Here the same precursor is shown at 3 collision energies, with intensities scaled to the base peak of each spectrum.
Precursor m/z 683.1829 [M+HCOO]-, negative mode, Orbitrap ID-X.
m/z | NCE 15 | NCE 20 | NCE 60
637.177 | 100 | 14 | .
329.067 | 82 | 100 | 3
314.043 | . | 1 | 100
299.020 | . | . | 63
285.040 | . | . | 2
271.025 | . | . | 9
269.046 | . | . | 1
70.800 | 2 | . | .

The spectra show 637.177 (C29H33O16-) as the strongest signal at low energy, with 314.043 (C16H10O7-) taking its place at high energy.
Q: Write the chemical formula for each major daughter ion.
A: 637.177 C29H33O16-; 329.067 C17H13O7-; 314.043 C16H10O7-; 299.020 C15H7O7-
Q: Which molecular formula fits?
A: C29H34O16
Q: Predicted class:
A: Phenylpropanoids and polyketides > Flavonoids
Q: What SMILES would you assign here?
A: COc1cc(O)c2c(=O)c(OC3OC(COC4OC(C)C(O)C(O)C4O)C(O)C(O)C3O)c(-c3ccc(OC)c(O)c3)oc2c1
Q: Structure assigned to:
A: Ombuoside
Q: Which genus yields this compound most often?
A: Gynostemma
